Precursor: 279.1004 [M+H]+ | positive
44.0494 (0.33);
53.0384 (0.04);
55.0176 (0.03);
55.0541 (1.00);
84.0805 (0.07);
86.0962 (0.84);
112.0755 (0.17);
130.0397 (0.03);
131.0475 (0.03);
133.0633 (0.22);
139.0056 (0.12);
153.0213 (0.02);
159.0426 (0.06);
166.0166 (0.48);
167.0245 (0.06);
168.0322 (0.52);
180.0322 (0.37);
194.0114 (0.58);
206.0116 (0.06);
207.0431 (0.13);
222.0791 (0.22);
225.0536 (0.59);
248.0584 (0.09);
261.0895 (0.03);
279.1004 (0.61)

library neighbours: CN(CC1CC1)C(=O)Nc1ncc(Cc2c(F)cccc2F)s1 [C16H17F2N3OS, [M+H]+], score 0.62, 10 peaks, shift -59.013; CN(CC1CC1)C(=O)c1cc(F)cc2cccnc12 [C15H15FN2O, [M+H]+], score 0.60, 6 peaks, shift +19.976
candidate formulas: C13H15ClN4O (-1.1 ppm), C8H12F2N6O3 (-2.8 ppm), C11H19FN2OS2 (+3.0 ppm); 19 CHNOPSFCl formulas within 5 ppm
formula: C13H15ClN4O
fragments: 225.0536 C9H10ClN4O+; 86.0962 C5H12N+; 55.0541 C4H7+
groups: urea, benzene ring, pyrazole, aryl chloride
smiles: CN(CC1CC1)C(=O)Nc1ccc(Cl)c2cn[nH]c12
instrument: Orbitrap ID-X
collision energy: merged NCE 20/30/60
